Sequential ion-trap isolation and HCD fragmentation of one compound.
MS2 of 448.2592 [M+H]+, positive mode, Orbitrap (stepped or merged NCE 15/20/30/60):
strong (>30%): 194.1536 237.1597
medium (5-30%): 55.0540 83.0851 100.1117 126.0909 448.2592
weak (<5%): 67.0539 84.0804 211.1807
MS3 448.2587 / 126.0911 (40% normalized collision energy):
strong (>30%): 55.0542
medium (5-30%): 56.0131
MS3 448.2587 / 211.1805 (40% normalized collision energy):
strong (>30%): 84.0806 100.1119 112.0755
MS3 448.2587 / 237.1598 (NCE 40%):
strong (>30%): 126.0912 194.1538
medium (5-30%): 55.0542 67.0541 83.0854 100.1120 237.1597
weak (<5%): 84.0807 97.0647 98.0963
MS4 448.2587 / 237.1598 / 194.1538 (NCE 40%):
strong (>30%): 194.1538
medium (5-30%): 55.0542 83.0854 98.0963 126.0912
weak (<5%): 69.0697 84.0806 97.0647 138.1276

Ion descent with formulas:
C27H34N3O3+, minus C20H22N2O2 gives C7H12NO+
C27H34N3O3+, minus C15H11NO2 gives C12H23N2O+
C27H34N3O3+, minus C14H13NO gives C13H21N2O2+, minus CHNO gives C12H20NO+
Q: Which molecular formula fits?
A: C27H33N3O3
Q: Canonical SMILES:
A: C1Cc2cc(-c3cccc(NC(=O)N4CCC(C(=O)N5CCC(C)CC5)CC4)c3)ccc2O1
